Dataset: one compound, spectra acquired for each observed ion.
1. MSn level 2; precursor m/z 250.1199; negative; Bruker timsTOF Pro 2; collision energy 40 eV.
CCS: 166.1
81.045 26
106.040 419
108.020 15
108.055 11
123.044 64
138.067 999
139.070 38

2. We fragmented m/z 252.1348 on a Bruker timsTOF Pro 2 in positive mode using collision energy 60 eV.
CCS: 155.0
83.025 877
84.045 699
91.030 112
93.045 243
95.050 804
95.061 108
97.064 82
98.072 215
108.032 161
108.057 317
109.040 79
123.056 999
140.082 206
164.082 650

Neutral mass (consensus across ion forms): 251.1272 from 250.1199 as [M-H]-; 251.1275 from 252.1348 as [M+H]+
- Predicted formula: C12H17N3O3
- Which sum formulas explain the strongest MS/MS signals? from the [M-H]- precursor, 138.067 C6H8N3O-, 106.040 C5H4N3-
- Compound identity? rac-(1R,2S)-2-[(4-methoxy-6-methylpyrimidin-2-yl)amino]cyclopentane-1-carboxylic acid
- 2D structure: COc1cc(C)nc(NC2CCCC2C(=O)O)n1
